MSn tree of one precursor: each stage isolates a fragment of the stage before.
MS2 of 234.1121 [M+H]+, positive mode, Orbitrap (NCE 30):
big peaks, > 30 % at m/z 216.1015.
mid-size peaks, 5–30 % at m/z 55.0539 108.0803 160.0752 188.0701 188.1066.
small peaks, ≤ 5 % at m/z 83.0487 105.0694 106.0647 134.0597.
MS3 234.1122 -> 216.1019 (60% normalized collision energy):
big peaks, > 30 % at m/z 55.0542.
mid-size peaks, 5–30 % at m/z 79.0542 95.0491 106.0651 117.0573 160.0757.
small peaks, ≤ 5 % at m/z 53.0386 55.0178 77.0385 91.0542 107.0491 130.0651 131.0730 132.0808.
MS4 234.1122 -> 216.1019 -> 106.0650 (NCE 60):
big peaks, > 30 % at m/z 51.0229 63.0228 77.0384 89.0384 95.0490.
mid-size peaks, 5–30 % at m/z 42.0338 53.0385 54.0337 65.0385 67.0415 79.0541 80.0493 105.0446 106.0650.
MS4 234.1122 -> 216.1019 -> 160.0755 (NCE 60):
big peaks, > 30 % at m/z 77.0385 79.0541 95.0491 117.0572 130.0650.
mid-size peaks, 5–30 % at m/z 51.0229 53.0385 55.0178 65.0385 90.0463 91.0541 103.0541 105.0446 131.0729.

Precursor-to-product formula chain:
C13H16NO3+ -(H2O)-> C13H14NO2+ -(C6H6O2)-> C7H8N+
C13H16NO3+ -(H2O)-> C13H14NO2+ -(C3H4O)-> C10H10NO+
- Give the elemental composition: C13H15NO3
- Output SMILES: C1CCC1C(=O)Nc1ccc(C)c(C(=O)O)c1
